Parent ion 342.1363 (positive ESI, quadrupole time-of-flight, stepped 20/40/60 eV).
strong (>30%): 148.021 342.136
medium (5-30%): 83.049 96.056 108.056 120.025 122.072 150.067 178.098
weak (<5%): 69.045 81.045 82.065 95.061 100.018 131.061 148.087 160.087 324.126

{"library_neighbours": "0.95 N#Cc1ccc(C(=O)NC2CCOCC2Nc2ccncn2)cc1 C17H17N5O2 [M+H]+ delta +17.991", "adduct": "[M+H]+", "candidate_formulas": "C17H16FN5O2 (+0.6 ppm), C12H19F4N5S (-2.1 ppm), C7H19F4N7O2S (+9.7 ppm); 54 CHNOPSFCl formulas within 10 ppm", "formula": "C17H16FN5O2", "precursor_ion": "C17H17FN5O2+", "groups": "amide; nitrile; benzene ring; pyrimidine; aryl fluoride", "smiles": "N#Cc1cc(C(=O)NC2CCOCC2Nc2ccncn2)ccc1F"}
